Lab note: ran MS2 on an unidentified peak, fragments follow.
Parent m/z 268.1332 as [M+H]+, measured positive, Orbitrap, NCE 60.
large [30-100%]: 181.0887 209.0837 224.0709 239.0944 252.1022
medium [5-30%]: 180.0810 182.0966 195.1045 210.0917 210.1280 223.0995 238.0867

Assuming [M+H]+, subtracting the adduct gives 268.1332 - 1.0073 = 267.1259 Da for the neutral.
Candidates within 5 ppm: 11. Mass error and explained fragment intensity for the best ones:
C17H17NO2 0.0 ppm, 100%
C8H19FN5O2P -0.4 ppm, 79%
C7H15F2N7O2 +1.5 ppm, 100%
Fragment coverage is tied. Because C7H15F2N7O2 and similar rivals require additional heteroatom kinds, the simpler C17H17NO2 is chosen (0.0 ppm; RDBE 10).
Working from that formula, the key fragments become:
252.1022 C16H14NO2+, loss of CH4
239.0944 C15H13NO2+, loss of C2H5
238.0867 C15H12NO2+, loss of C2H6
224.0709 C14H10NO2+, loss of C3H8
209.0837 C14H11NO+, loss of C3H7O
181.0887 C13H11N+, loss of C4H7O2
180.0810 C13H10N+, loss of C4H8O2
Parts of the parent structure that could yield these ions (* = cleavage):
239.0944 *c1cccc2c1N(C)Cc1cc3c(cc1-2)OCO3
238.0867 *c1cccc2c1N(C)Cc1cc3c(cc1-2)OCO3
224.0709 *c1cccc2c1N(*)Cc1cc3c(cc1-2)OCO3
Pretty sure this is HLY78, C17H17NO2, SMILES O1COc2cc3c(cc21)CN(C)c1c(CC)cccc1-3.
